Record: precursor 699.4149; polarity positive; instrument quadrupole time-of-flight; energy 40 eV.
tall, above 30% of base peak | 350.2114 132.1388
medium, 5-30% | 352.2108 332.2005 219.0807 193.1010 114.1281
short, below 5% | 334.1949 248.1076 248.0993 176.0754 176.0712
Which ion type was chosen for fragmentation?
[2M+H]+
Molecular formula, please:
C15H31N3O4S
Which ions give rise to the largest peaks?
332.2005 C15H30N3O3S+, 132.1388 C7H18NO+, 114.1281 C7H16N+
Functional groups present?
alcohol, sulfonamide, urea, piperidine
SMILES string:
CCC(CC)C(O)CNC(=O)NCC1CCN(S(C)(=O)=O)CC1
